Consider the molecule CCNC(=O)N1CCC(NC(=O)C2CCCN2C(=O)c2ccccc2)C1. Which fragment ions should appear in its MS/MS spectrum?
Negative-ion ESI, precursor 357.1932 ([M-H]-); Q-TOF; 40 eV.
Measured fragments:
77.0400 109 C6H5-
96.0456 41 C5H6NO-
111.0558 136 C5H7N2O-
119.0489 35 C8H7O-
120.0444 181 C7H6NO-
144.0447 67 C9H6NO-
146.0606 579 C9H8NO-
153.1029 257 C8H13N2O-
165.1026 114 C9H13N2O-
172.0398 195 C10H6NO2-
172.0759 87 C11H10NO-
174.0918 625 C11H12NO-
180.0780 221 C8H10N3O2-
189.1027 212 C11H13N2O-
200.0717 403 C12H10NO2-
286.1579 999 C16H20N3O2-
CCS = 192.5
